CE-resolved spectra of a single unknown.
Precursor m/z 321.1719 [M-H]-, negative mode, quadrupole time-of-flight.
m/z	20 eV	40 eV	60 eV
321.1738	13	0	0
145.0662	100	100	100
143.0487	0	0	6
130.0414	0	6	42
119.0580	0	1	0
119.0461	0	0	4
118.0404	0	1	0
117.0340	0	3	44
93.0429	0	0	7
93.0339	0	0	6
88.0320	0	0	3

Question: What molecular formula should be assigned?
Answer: C19H22N4O
Question: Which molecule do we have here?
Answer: 4-{1-[6-(pyrrolidin-1-yl)pyrimidin-4-yl]-1,2,3,6-tetrahydropyridin-4-yl}phenol
Question: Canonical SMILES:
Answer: c1cc(O)ccc1C1=CCN(c2cc(N3CCCC3)ncn2)CC1
